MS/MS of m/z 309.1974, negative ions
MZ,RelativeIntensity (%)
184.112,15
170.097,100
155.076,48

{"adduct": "[M-H]-", "candidate_formulas": "C20H26N2O (+0.5 ppm), C12H30N4O3S (+2.6 ppm), C15H26F4N2 (+4.7 ppm), C10H27FN8S (-5.4 ppm); 17 CHNOPSFCl formulas within 10 ppm", "formula": "C20H26N2O", "smiles": "CCc1cccc2c(C3CCN(C(=O)C4(C)CC4)CC3)c[nH]c12", "name": "7-ethyl-3-[1-(1-methylcyclopropanecarbonyl)piperidin-4-yl]-1H-indole", "instrument": "Bruker timsTOF Pro 2", "collision_energy": "60 eV", "ccs": "213.3"}
